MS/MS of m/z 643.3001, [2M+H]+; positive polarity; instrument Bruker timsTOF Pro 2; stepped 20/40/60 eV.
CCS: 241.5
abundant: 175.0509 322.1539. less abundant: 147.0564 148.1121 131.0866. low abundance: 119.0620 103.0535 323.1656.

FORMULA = C19H19N3O2
SMILES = Cc1ccn(CC(=O)NCC2(c3ccccc3)CC2)c(=O)c1C#N
